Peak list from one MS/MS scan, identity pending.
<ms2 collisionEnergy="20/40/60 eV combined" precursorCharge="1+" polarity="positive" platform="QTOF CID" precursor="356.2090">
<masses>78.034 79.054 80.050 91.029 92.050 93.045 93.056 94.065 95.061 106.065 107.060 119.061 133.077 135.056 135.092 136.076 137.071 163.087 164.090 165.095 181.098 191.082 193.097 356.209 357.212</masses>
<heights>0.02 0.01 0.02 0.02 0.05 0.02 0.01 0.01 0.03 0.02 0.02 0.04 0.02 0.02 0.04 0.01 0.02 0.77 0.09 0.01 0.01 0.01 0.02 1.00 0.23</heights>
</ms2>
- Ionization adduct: [M+H]+
- what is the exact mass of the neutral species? 355.2008
- Deduce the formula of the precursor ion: C19H26N5O2+
- Product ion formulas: 163.087 C9H11N2O+; 135.092 C8H11N2+; 92.050 C6H6N+
- Peak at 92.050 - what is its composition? C6H6N+
- Which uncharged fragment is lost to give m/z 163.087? C10H15N3O
- Provide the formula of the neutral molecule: C19H25N5O2
- Sum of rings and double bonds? 10
- Functional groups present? amide; aniline nitrogen; pyridine; morpholine; pyrrolidine; pyrazole
- Molecular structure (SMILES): C1COCCN1c1ccnc(C(=O)N2CCC(Cc3cnn(C)c3)C2)c1
